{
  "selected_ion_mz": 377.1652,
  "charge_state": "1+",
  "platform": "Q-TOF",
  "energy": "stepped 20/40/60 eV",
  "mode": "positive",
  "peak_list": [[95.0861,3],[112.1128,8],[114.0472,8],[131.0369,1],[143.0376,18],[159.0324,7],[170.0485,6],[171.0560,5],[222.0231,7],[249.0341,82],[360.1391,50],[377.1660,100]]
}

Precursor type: [M+H]+
Candidate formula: C18H24N4O3S
Output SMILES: CC1CCCN(C(=O)c2cnn(-c3ccccc3S(C)(=O)=O)c2)C1CN
